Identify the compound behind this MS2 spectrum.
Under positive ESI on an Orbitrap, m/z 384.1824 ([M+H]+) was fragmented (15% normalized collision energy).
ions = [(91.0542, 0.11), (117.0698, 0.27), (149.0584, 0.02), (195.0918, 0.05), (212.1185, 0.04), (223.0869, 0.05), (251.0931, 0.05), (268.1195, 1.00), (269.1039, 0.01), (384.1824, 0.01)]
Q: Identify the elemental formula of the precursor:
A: C23H22N5O+
Q: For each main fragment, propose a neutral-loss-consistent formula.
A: 268.1195 C14H14N5O+, 117.0698 C9H9+, 91.0542 C7H7+
Q: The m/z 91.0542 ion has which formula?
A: C7H7+
Q: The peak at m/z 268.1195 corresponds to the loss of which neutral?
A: C9H8
Q: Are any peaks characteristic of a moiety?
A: 91.0542 = benzyl/tropylium
Q: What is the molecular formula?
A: C23H21N5O
Q: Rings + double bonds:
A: 16
Q: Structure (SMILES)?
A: c12ccccc1C(NC(=O)c1nnn(Cc3ccccc3)c1-n1cccc1)CC2
